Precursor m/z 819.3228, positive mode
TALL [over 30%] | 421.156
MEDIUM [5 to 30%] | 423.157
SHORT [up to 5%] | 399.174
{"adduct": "[2M+Na]+", "formula": "C22H26N2O3S", "instrument": "Bruker timsTOF Pro 2", "collision_energy": "40 eV", "ccs": "279.4"}
